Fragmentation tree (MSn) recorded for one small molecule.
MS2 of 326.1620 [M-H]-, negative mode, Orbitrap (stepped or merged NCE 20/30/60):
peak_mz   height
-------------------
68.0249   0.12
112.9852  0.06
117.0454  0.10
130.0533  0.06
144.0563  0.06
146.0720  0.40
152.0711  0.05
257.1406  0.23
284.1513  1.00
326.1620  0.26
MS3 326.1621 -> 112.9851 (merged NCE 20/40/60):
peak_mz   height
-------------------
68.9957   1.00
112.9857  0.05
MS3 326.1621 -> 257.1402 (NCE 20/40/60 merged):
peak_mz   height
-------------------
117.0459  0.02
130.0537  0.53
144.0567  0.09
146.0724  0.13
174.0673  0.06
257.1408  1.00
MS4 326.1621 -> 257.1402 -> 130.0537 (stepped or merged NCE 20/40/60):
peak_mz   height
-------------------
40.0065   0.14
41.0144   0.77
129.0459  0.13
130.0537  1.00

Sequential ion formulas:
C17H20N5O2- -(C3H3NO)-> C14H17N4O- -(C6H11N2O)-> C8H6N2-
Provide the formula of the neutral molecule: C17H21N5O2. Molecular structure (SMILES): CC(=O)N1CCCCC1C(=O)NCc1cccc(-n2cncn2)c1.
